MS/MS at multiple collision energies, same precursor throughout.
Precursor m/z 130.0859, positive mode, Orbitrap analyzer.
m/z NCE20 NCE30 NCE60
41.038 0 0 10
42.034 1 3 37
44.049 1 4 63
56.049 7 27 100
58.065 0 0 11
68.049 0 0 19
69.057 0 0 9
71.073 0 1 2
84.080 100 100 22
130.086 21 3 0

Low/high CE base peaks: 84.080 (C5H10N+) / 56.049 (C3H6N+).
adduct	[M+H]+
formula	C6H11NO2
smiles	CN(C)C1(C(=O)O)CC1
